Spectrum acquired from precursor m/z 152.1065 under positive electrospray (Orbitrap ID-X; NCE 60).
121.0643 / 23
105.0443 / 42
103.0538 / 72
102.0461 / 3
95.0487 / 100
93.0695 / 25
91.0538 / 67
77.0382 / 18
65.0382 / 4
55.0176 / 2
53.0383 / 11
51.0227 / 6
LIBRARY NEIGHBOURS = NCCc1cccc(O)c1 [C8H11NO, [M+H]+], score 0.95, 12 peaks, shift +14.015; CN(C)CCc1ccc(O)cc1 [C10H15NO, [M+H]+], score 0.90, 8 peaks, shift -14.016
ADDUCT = [M+H]+
FORMULA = C9H13NO
DIAGNOSTIC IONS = 91.0538 = benzyl/tropylium, 77.0382 = phenyl
NAME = N-Methyltyramine
SMILES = CNCCc1ccc(O)cc1
REPORTED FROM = Hordeum vulgare, Vachellia rigidula and others
